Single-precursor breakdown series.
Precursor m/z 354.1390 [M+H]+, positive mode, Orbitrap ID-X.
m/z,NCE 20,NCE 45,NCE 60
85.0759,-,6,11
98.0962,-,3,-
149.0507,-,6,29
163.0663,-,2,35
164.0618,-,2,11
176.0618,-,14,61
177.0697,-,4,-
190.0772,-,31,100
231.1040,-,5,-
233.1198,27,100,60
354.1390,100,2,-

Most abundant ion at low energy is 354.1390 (C15H21FN5O2S+); at high energy it is 190.0772 (C10H9FN3+).
FRAGMENTS: 233.1198 C12H14FN4+; 190.0772 C10H9FN3+; 176.0618 C9H7FN3+; 164.0618 C8H7FN3+; 149.0507 C8H6FN2+; 85.0759 C4H9N2+
FORMULA: C15H20FN5O2S
SMILES: CC(C)NS(=O)(=O)N1CCN(c2ncnc3c(F)cccc23)CC1
